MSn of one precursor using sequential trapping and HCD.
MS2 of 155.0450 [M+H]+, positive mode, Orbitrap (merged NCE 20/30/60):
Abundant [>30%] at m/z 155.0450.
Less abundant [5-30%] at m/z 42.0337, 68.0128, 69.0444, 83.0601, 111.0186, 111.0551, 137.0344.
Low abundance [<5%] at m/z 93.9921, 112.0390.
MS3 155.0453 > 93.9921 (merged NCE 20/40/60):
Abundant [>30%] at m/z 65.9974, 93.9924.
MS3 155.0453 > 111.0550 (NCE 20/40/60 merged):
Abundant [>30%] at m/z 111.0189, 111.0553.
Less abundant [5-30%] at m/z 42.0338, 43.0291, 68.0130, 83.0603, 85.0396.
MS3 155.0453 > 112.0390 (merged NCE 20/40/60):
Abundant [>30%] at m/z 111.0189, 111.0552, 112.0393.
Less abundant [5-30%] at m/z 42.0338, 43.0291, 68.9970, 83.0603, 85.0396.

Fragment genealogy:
C6H7N2O3+ -(C2H7NO)-> C4NO2+
C6H7N2O3+ -(CO2)-> C5H7N2O+
C6H7N2O3+ -(CHNO)-> C5H6NO2+
1. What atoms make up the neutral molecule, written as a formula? C6H6N2O3
2. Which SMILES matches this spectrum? O1CCn2ncc(C(=O)O)c21
